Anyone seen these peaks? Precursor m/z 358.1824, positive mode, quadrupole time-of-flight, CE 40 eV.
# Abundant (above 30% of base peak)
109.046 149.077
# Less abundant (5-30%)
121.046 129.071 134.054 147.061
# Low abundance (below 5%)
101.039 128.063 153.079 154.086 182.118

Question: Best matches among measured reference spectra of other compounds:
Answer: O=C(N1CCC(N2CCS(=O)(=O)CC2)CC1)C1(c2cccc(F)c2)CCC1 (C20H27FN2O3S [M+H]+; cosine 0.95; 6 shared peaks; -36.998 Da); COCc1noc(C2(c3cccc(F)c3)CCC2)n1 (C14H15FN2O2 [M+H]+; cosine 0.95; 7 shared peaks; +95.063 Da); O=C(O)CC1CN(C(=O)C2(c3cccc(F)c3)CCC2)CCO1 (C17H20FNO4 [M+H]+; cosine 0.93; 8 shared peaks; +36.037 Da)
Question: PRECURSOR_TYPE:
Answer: [M+H]+
Question: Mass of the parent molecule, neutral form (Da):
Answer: 357.1740
Question: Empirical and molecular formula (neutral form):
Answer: C21H24FNO3
Question: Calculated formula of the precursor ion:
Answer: C21H25FNO3+
Question: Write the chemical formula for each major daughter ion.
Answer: 149.077 C10H10F+; 147.061 C10H8F+; 134.054 C9H7F+; 121.046 C8H6F+; 109.046 C7H6F+
Question: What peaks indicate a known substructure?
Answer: 109.046 = fluorobenzyl
Question: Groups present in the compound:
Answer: amide, benzene ring, aryl fluoride
Question: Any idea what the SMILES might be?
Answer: CCOc1ccc(OCC)c(NC(=O)C2(c3cccc(F)c3)CCC2)c1
